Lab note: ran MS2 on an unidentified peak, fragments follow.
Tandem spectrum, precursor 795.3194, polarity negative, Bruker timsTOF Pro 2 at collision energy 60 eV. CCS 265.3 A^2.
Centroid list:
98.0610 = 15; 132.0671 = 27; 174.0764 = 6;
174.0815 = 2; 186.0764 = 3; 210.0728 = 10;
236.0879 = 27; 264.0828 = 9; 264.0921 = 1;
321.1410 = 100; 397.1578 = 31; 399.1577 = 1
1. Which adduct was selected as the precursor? [2M-H]-
2. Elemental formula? C22H23FN2O4
3. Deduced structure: COCC(C)(NC(=O)CCc1c(-c2ccc(F)cc2)[nH]c2ccccc12)C(=O)O
